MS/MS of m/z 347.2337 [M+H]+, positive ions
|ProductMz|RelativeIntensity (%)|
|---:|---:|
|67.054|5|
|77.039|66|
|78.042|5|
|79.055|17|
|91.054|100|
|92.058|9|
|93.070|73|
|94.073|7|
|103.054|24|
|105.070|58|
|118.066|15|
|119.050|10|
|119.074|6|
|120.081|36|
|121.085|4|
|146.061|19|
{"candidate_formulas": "C20H30N2O3 (+2.3 ppm), C18H35O4P (-2.5 ppm), C18H27FN6 (-4.9 ppm), C14H31N6O2P (+5.2 ppm), C17H31F5O (-8.9 ppm); 19 CHNOPSFCl formulas within 10 ppm", "formula": "C20H30N2O3", "fragments": "146.061 C9H8NO+, 120.081 C8H10N+, 105.070 C8H9+, 103.054 C8H7+, 93.070 C7H9+, 91.054 C7H7+, 79.055 C6H7+, 77.039 C6H5+", "name": "3-(1-cyclobutylethyl)-1-({4-[(oxan-4-yloxy)methyl]phenyl}methyl)urea", "smiles": "CC(NC(=O)NCc1ccc(COC2CCOCC2)cc1)C1CCC1", "instrument": "Bruker timsTOF Pro 2", "collision_energy": "60 eV", "ccs": "194.6"}
